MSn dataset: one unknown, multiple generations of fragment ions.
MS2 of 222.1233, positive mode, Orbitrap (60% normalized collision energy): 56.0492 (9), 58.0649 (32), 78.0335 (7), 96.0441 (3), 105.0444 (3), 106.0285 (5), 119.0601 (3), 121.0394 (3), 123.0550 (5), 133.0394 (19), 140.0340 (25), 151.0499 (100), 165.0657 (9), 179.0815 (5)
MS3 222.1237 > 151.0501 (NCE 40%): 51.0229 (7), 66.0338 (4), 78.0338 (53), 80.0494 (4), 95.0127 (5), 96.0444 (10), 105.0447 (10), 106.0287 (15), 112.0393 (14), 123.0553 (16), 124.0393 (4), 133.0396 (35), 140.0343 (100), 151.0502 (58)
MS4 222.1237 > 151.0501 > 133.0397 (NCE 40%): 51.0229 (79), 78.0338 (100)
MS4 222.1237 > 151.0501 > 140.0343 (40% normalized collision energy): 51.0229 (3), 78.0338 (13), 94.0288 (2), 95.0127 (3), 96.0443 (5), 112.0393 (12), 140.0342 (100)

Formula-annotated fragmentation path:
C11H16N3O2+ -(C4H9N)-> C7H7N2O2+ -(H2O)-> C7H5N2O+
Q: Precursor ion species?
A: [M+H]+
Q: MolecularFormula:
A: C11H15N3O2
Q: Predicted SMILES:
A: O=C(O)c1ccc(N2CCCNCC2)nc1
